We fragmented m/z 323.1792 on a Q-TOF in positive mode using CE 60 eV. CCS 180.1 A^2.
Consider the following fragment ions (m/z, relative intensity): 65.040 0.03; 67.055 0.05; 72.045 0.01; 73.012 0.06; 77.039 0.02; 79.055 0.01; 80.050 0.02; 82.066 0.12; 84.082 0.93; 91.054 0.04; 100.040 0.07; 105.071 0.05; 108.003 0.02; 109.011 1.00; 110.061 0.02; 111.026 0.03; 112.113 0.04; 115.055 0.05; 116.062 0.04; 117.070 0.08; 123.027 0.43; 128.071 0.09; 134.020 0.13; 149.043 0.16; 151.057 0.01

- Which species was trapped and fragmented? [M+H]+
- Monoisotopic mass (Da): 322.1715
- Give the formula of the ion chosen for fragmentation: C17H27N2O2S+
- Main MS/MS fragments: 149.043 C9H9S+; 134.020 C8H6S+; 123.027 C7H7S+; 109.011 C6H5S+; 84.082 C5H10N+
- State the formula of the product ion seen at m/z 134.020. C8H6S+
- what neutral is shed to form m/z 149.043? C8H18N2O2
- What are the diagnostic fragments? 84.082 = tetrahydropyridinium (piperidine type)
- What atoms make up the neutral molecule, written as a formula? C17H26N2O2S
- Unsaturation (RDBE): 6
- functional_groups: urea; thioether; benzene ring; piperidine
- Proposed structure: CCOC1CCN(C(=O)NCC(C)Sc2ccccc2)CC1
- Identify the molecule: 4-ethoxy-N-[2-(phenylsulfanyl)propyl]piperidine-1-carboxamide
